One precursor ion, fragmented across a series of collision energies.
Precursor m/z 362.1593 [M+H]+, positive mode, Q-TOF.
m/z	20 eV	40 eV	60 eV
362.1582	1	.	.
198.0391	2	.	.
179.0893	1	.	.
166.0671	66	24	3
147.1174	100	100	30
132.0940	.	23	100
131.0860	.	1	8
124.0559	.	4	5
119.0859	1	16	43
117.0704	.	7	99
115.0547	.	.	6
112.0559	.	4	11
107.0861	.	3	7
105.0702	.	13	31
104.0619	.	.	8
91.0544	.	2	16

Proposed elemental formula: C20H24FNO2S
Give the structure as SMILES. C(C)(C)(C)c1ccc(CS(=O)CCC(=O)Nc2ccc(F)cc2)cc1
